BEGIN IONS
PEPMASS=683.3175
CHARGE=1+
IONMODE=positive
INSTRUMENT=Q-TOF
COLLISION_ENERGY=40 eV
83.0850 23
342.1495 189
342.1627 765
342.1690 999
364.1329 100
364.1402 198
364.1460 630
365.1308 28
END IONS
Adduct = [2M+H]+
Neutral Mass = 341.1540
Formula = C19H20FN3O2
Smiles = C=CC(O)C(=O)N1CCC(c2nccc(-c3ccc(F)cc3)n2)CC1
